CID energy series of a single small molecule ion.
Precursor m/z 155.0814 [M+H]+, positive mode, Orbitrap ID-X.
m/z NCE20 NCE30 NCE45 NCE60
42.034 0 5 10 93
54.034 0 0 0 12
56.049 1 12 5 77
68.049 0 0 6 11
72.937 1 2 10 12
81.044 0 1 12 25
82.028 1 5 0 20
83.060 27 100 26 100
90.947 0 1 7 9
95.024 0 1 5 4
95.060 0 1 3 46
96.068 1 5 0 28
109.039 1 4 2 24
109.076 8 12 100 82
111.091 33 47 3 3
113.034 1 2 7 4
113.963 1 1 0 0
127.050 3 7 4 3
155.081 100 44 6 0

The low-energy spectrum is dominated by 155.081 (C7H11N2O2+), the high-energy spectrum by 83.060 (C4H7N2+).
{"fragments": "111.091 C6H11N2+, 109.076 C6H9N2+, 109.039 C5H5N2O+, 96.068 C5H8N2+, 95.060 C5H7N2+, 83.060 C4H7N2+, 81.044 C4H5N2+", "formula": "C7H10N2O2", "smiles": "Cn1cc(C(=O)O)c(CC)n1"}
